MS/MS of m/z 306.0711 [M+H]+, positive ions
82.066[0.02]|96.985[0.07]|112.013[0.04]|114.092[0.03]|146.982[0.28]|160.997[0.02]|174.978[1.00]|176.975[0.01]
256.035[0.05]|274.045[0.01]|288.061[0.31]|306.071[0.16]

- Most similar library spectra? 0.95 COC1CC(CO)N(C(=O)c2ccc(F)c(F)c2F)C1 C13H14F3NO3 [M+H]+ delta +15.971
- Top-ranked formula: C13H14ClF2NO3
- Substructures: amide, alcohol, methoxy, benzene ring, pyrrolidine, aryl fluoride, aryl chloride
- Enter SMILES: COC1CC(CO)N(C(=O)c2cc(F)c(F)cc2Cl)C1
- Which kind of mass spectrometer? Bruker timsTOF Pro 2
- Which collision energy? stepped 20/40/60 eV
- Collision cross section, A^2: 160.8
